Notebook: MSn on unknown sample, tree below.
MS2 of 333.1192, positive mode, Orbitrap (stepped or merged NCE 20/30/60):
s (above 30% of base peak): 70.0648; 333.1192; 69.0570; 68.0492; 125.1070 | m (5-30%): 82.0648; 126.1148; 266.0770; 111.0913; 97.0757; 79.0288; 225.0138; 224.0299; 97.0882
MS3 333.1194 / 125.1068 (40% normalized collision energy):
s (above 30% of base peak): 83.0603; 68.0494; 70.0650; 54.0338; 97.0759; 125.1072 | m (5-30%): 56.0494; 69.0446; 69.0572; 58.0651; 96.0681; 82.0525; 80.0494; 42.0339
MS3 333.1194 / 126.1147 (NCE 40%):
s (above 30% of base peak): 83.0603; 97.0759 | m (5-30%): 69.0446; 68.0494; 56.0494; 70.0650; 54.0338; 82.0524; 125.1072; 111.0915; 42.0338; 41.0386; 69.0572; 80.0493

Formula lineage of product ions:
C13H19F2N4O2S+, minus C6H6F2N2O2S gives C7H13N2+
C13H19F2N4O2S+, minus C6H5F2N2O2S gives C7H14N2+
1. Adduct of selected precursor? [M+H]+
2. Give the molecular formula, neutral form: C13H18F2N4O2S
3. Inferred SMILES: O=S(=O)(c1ccn(C2CC2(F)F)n1)N(C1CC1)C1CCNC1
